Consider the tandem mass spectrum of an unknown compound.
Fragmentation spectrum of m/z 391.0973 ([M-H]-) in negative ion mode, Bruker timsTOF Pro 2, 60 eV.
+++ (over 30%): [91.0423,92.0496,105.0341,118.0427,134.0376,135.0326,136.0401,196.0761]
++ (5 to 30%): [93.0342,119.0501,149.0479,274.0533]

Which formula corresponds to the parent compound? C18H20N2O6S. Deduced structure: COc1ccc(CCNC(C)=O)cc1S(=O)(=O)Nc1ccc(C(=O)O)cc1.
